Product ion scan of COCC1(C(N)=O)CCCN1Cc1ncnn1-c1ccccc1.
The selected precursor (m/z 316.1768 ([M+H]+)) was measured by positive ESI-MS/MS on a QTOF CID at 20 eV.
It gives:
Mz <- c(114.092, 126.092, 139.087, 171.114, 239.131, 271.156, 284.152, 316.178)
relInt <- c(49, 6, 3, 99, 3, 100, 6, 31)
assignment <- c("C6H12NO+", "C7H12NO+", "C7H11N2O+", "C8H15N2O2+", "C14H15N4+", "C15H19N4O+", "C15H18N5O+", "C16H22N5O2+")
Collision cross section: 172.0
